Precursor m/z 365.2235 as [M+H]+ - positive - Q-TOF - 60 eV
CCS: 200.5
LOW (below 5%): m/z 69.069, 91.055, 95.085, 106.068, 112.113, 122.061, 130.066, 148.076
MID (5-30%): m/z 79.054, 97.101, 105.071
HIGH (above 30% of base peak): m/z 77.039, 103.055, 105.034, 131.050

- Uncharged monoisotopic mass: 364.2151
- Which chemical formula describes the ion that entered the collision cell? C23H29N2O2+
- Assigned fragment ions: 105.034 C7H5O+, 103.055 C8H7+, 77.039 C6H5+
- Annotation, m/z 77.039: C6H5+
- What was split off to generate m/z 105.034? C16H24N2O
- Informative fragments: 105.034 = benzoyl; 91.055 = benzyl/tropylium; 77.039 = phenyl
- Best-fit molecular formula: C23H28N2O2
- Total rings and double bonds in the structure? 11
- Functional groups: amide; benzene ring
- Canonical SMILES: c1(C(CC(=O)NC2CCCCCC2)NC(=O)c2ccccc2)ccccc1
